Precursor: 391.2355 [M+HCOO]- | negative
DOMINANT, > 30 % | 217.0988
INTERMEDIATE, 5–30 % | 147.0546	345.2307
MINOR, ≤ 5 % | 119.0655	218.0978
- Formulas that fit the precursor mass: C19H30N4O2 (+1.2 ppm), C16H31FN4O3 (-2.1 ppm), C19H38OS2 (+2.6 ppm); 17 CHNOPSFCl formulas within 10 ppm
- Molecular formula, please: C19H30N4O2
- What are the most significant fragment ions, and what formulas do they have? 345.2307 C19H29N4O2-; 217.0988 C12H13N2O2-; 147.0546 C8H7N2O-
- Does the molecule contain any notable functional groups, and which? amide; tertiary amine; urea; benzene ring; piperidine
- Any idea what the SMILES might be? CC(C)C(=O)Nc1cccc(CNC(=O)N2CCCC(N(C)C)C2)c1
- MS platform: Bruker timsTOF Pro 2
- Energy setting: 40 eV
- Collision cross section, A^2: 199.3
